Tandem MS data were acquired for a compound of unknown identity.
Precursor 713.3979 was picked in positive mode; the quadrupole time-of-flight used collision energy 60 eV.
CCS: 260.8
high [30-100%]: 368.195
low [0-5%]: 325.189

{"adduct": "[2M+Na]+", "formula": "C19H27N3O3", "smiles": "COc1ccc(C2(C(=O)N3CCCN(C(N)=O)CC3)CCCC2)cc1"}
